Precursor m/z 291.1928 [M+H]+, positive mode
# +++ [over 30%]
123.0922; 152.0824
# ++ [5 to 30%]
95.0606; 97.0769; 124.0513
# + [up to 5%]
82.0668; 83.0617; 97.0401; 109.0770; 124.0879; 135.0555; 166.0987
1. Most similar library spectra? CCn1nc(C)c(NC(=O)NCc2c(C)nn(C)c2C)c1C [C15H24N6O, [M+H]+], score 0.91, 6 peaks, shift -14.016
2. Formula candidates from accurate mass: C14H22N6O (0.0 ppm), C13H26N2O5 (+4.7 ppm), C16H31ClS (+7.0 ppm), C18H26O3 (-9.2 ppm); 13 CHNOPSFCl formulas within 10 ppm
3. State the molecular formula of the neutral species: C14H22N6O
4. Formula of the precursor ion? C14H23N6O+
5. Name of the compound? 1-[1-(1,5-dimethyl-1H-pyrazol-4-yl)ethyl]-3-(3-ethyl-1-methyl-1H-pyrazol-4-yl)urea
6. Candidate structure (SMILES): CCc1nn(C)cc1NC(=O)NC(C)c1cnn(C)c1C
7. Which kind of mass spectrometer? Bruker timsTOF Pro 2
8. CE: 40 eV
9. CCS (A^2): 173.8
